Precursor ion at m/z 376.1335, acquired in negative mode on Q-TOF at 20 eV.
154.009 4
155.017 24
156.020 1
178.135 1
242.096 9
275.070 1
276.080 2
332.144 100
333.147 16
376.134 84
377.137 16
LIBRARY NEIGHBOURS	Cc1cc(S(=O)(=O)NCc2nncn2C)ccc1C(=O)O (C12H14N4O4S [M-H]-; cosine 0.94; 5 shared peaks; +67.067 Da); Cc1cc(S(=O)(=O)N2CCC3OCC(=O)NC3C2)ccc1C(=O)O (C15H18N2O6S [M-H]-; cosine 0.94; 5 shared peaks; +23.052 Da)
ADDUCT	[M-H]-
FORMULA	C18H23N3O4S
FRAGMENTS	332.144 C17H22N3O2S-, 242.096 C10H16N3O2S-, 155.017 C7H7O2S-, 154.009 C5H4N3OS-
SMILES	n1cc(NS(=O)(=O)c2ccc(C)c(C(=O)O)c2)c(C2CC2)n1CC(C)C
NAME	5-{[5-cyclopropyl-1-(2-methylpropyl)-1H-pyrazol-4-yl]sulfamoyl}-2-methylbenzoic acid
